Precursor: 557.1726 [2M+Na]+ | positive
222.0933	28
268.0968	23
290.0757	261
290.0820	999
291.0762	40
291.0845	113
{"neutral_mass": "267.0907", "formula": "C13H14FNO4", "instrument": "Bruker timsTOF Pro 2", "collision_energy": "20 eV", "ccs": "221.1"}
